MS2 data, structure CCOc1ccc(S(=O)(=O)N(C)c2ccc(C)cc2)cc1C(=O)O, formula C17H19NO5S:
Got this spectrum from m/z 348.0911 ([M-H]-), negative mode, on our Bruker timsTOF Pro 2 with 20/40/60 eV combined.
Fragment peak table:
Big peaks (30-100%)	92.028 [C6H4O-] 108.022 [C6H4O2-] 139.994 [C6H4O2S-] 141.001 [C6H5O2S-] 155.989 [C6H4O3S-] 185.028 [C8H9O3S-] 260.075 [C14H14NO2S-] 276.071 [C14H14NO3S-]
Mid-size peaks (5-30%)	76.032 [C6H4-] 105.035 [C7H5O-] 120.082 [C8H10N-] 121.030 [C7H5O2-] 121.066 [C8H9O-] 168.996 [C7H5O3S-]
Small peaks (0-5%)	196.113 304.103 [C16H18NO3S-]
CCS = 180.5
